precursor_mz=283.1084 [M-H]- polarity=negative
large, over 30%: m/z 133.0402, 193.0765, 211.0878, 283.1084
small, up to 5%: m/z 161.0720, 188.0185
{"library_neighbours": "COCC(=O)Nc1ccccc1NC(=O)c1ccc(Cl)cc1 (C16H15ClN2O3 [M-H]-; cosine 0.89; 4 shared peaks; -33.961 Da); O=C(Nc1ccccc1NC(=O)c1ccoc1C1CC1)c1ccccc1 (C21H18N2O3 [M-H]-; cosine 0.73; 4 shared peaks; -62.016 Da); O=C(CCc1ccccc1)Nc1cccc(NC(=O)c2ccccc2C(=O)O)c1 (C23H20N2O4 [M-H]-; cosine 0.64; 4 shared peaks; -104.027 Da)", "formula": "C16H16N2O3", "rdbe": "10", "smiles": "COCC(=O)Nc1ccccc1NC(=O)c1ccccc1", "instrument": "Orbitrap ID-X", "collision_energy": "NCE 20/30/60 merged"}
